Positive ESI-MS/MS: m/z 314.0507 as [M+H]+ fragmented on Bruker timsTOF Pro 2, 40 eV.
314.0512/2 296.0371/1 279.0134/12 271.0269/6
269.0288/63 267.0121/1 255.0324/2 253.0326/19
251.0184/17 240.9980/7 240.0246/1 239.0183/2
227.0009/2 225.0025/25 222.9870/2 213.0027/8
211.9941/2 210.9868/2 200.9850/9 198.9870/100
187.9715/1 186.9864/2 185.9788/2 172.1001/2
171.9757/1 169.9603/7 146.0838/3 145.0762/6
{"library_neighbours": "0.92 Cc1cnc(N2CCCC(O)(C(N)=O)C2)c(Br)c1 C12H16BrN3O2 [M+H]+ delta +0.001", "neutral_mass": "313.0426", "formula": "C12H16BrN3O2", "neutral_losses": "CH3NO (formamide (or NH3 + CO)) to 269.0288", "name": "1-(5-bromo-6-methylpyridin-2-yl)-3-hydroxypiperidine-3-carboxamide", "smiles": "Cc1nc(N2CCCC(O)(C(N)=O)C2)ccc1Br"}
